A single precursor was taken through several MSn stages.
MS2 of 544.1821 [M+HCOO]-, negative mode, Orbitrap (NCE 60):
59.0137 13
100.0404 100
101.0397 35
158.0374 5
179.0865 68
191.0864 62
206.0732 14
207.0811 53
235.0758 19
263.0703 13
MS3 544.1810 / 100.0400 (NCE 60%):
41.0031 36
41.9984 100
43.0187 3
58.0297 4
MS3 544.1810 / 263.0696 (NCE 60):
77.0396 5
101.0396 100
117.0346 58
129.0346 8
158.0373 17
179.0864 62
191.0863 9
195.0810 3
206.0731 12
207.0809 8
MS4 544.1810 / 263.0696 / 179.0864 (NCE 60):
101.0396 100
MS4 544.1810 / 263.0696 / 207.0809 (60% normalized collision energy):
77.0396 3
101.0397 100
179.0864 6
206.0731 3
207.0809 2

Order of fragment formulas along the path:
C27H30NO11-, minus C23H24O9 gives C4H6NO2-
C27H30NO11-, minus C10H19NO8 gives C17H11O3-, minus C3O3 gives C14H11-
C27H30NO11-, minus C10H19NO8 gives C17H11O3-, minus C2O2 gives C15H11O-
FORMULA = C26H29NO9
CLASS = Organooxygen compounds / Carbohydrates and carbohydrate conjugates
SMILES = COCC1OC(OC2OC(=O)C(C(O)c3ccccc3)=C2c2ccccc2)C(NC(C)=O)C(O)C1O
